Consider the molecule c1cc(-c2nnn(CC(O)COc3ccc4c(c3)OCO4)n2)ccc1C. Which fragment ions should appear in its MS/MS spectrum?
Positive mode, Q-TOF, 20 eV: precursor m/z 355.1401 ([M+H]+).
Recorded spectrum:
STRONG (> 30 %)	355.141 [C18H19N4O4+]	217.109 [C11H13N4O+]	177.055 [C10H9O3+]	161.083 [C8H9N4+]	147.045 [C9H7O2+]
MEDIUM (5–30 %)	327.135	165.056 [C9H9O3+]	163.087	151.040 [C8H7O3+]	137.024 [C7H5O3+]	119.050 [C8H7O+]	118.066
WEAK (≤ 5 %)	243.114	195.066 [C11H7N4+]	189.103	132.082
Collision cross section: 186.0
